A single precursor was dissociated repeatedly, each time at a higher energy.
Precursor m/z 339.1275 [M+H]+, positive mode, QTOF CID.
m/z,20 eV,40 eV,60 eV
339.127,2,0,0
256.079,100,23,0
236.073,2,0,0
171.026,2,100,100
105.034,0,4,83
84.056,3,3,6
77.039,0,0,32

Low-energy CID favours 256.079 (C12H12F2NO3+), whereas high-energy CID favours 171.026 (C8H5F2O2+).
Fragments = 256.079 C12H12F2NO3+; 171.026 C8H5F2O2+
Formula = C15H16F2N4O3
Smiles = Cn1ncnc1C1COCCN1Cc1cccc2c1OC(F)(F)O2
